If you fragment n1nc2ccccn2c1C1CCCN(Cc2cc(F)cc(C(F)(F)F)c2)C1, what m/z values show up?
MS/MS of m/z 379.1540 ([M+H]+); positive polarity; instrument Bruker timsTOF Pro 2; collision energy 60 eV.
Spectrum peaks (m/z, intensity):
- major: 177.033
- moderate: 93.045,127.036,132.057,133.064,146.072,174.103
- minor: 120.056,158.072,172.087,186.103,220.075
Ion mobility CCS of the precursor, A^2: 184.3
